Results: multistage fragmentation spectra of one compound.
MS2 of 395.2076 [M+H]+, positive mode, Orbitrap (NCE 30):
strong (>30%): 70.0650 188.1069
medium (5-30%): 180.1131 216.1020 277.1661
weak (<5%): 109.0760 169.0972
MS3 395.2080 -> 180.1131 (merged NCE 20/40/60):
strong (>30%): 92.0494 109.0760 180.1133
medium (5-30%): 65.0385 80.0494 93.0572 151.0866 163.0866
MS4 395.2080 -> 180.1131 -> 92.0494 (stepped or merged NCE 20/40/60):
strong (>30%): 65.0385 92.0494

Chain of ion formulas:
C22H27N4O3+ -(C13H13NO2)-> C9H14N3O+ -(C3H8N2O)-> C6H6N+
- Which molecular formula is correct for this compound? C22H26N4O3
- Proposed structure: O=C(CCNC(=O)C1CCCN1C(=O)Cc1ccccc1)NCc1cccnc1
